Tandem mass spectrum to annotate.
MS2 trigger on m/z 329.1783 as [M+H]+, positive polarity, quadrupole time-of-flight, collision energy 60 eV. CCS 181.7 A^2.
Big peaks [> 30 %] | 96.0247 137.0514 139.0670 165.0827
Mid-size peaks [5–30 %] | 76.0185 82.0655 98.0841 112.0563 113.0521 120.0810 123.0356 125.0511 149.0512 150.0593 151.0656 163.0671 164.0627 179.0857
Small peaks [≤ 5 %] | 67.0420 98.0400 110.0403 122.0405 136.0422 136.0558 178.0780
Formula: C18H21FN4O
Smiles: C(C(=O)N(C)c1ccccc1)N1CCN(c2ccc(F)cn2)CC1
Name: 2-[4-(5-fluoropyridin-2-yl)piperazin-1-yl]-N-methyl-N-phenylacetamide
